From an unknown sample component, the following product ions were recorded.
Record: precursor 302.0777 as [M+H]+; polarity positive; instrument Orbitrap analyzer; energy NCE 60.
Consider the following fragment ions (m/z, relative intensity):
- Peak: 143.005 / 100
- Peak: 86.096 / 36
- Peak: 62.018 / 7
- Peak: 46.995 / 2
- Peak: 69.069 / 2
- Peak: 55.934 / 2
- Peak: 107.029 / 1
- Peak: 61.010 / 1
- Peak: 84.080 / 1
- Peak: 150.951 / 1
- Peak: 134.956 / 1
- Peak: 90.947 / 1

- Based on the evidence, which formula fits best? C14H17ClFNOS
- What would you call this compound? 1-{[(2-chloro-6-fluorobenzyl)sulfanyl]acetyl}piperidine
- Deduced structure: O=C(CSCc1c(F)cccc1Cl)N1CCCCC1
